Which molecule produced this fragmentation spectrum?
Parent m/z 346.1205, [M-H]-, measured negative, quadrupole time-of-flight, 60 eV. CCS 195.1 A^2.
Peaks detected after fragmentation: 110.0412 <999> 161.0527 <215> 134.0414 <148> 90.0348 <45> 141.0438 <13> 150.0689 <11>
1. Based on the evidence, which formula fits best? C17H18FN3O4
2. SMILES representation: O=C(O)CN(C(=O)c1ccn(-c2ccc(F)cc2)n1)C1CCOCC1
